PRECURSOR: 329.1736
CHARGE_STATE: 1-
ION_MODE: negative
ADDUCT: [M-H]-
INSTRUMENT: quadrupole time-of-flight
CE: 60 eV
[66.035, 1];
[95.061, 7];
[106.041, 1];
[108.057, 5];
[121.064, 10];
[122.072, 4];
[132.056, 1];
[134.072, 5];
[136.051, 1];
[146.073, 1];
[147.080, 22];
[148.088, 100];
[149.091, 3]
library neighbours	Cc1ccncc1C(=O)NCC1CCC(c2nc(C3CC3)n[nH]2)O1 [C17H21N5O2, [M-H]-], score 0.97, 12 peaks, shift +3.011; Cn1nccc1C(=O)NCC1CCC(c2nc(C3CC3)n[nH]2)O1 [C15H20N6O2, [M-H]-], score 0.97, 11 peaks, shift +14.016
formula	C16H22N6O2
fragments	148.088 C8H10N3-; 108.057 C5H6N3-; 95.061 C5H7N2-
groups	amide; pyrazole
name	N-{[(2R,5S)-5-(3-cyclopropyl-1H-1,2,4-triazol-5-yl)oxolan-2-yl]methyl}-1,3-dimethyl-1H-pyrazole-4-carboxamide
smiles	C1CC1c1n[nH]c(C2CCC(CNC(=O)c3cn(C)nc3C)O2)n1
